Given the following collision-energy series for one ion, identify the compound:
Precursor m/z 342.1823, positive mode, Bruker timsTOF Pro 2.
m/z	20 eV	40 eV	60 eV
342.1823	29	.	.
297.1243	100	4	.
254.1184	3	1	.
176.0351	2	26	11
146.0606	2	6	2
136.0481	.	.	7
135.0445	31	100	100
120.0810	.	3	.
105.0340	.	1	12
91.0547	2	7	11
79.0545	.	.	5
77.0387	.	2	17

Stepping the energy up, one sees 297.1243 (C17H17N2O3+) lose its lead to 135.0445 (C8H7O2+).
{"adduct": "[M+H]+", "formula": "C19H23N3O3", "smiles": "CN(C)Cc1ccc(CNC(=O)NCc2ccc3c(c2)OCO3)cc1"}
